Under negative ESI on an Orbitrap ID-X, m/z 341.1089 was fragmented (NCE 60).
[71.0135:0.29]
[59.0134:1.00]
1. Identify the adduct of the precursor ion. [M-H]-
2. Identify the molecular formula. C12H22O11
3. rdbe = 2
4. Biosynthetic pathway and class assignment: Carbohydrates / Saccharides / Disaccharides
5. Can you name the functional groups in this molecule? alcohol, glycoside
6. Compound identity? trehalose
7. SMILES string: OCC1OC(OC2OC(CO)C(O)C(O)C2O)C(O)C(O)C1O
8. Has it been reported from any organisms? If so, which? Caenorhabditis elegans, Streptomyces coelicolor, among others
